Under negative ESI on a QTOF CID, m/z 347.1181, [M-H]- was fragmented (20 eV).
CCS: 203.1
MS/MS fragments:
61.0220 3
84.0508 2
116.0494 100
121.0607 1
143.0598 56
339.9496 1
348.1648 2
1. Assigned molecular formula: C16H20N4O3S
2. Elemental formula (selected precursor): C16H19N4O3S-
3. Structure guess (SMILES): CS(=O)(=O)N1CCC(CNC(=O)c2ccnn2-c2ccccc2)C1
4. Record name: N-[(1-methanesulfonylpyrrolidin-3-yl)methyl]-1-phenyl-1H-pyrazole-5-carboxamide
